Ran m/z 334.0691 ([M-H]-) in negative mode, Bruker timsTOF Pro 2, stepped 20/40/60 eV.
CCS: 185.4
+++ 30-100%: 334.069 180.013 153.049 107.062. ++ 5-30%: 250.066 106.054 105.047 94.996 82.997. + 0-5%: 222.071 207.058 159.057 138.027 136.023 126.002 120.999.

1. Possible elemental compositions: C13H11F2N7S (-0.3 ppm), C15H17N3O2S2 (+0.5 ppm), C8H14F4N5O3P (-2.0 ppm), C9H14ClF4N5O2 (-2.5 ppm), C10H23FNO4PS2 (-7.9 ppm); 89 CHNOPSFCl formulas within 10 ppm
2. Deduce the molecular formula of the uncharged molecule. C15H17N3O2S2
3. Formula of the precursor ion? C15H16N3O2S2-
4. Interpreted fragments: 250.066 C11H12N3O2S-, 180.013 C8H6NO2S-, 153.049 C7H9N2S-, 107.062 C6H7N2-, 106.054 C6H6N2-, 105.047 C6H5N2-, 94.996 C5H3S-, 82.997 C4H3S-
5. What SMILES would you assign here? S(C)Cc1ccnc(NC(=O)C(C)NC(=O)c2cccs2)c1
